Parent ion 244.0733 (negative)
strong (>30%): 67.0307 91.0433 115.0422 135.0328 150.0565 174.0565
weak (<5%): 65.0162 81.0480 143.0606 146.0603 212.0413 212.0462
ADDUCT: [M-H]-
FORMULA: C12H11N3O3
FRAGMENTS: 135.0328 C7H5NO2-; 91.0433 C6H5N-; 67.0307 C3H3N2-
GROUPS: ester, amide, methoxy, benzene ring, pyrazole
SMILES: COC(=O)c1cccc(NC(=O)c2cc[nH]n2)c1
INSTRUMENT: Bruker timsTOF Pro 2
COLLISION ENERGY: 40 eV
CCS: 156.7
